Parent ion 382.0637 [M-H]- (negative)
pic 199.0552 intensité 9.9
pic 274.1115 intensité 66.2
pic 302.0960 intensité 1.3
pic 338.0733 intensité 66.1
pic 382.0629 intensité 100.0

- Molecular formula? C16H18ClN3O4S
- What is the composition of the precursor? C16H17ClN3O4S-
- Fragment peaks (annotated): 338.0733 C15H17ClN3O2S-
- Anyone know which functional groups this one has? carboxylic acid, aniline nitrogen, sulfonamide, benzene ring, imidazole, aryl chloride
- Report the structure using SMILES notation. CC1CCCc2nc(S(=O)(=O)N(C)c3cc(Cl)ccc3C(=O)O)cn21
- Instrument: Bruker timsTOF Pro 2
- Collision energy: 20 eV
- Collision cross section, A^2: 192.9
